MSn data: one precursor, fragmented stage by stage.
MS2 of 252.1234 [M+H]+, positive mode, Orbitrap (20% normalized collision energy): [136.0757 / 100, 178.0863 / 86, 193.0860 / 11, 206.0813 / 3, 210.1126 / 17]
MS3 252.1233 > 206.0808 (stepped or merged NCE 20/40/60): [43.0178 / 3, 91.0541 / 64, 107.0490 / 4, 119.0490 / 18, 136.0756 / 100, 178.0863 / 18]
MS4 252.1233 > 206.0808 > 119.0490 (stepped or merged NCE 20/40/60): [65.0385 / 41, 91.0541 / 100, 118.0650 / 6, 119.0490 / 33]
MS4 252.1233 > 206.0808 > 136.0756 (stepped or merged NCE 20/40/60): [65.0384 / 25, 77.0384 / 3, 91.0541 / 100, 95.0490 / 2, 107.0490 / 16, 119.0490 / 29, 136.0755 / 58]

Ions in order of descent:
C13H18NO4+ -(C2H6O)-> C11H12NO3+ -(C3H5NO2)-> C8H7O+
C13H18NO4+ -(C2H6O)-> C11H12NO3+ -(C3H2O2)-> C8H10NO+
{"formula": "C13H17NO4", "smiles": "c1(CC(NC(C)=O)C(=O)OCC)ccc(O)cc1"}
